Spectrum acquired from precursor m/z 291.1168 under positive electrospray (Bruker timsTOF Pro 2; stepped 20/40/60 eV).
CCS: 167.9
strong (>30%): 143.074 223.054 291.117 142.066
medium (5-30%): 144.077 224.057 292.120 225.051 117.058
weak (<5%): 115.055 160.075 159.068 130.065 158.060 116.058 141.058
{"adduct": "[M+H]+", "formula": "C15H18N2O2S", "groups": "sulfonamide; benzene ring; pyridine", "smiles": "Cc1ccc(S(=O)(=O)NC(C)C2CC2)c2cccnc12"}
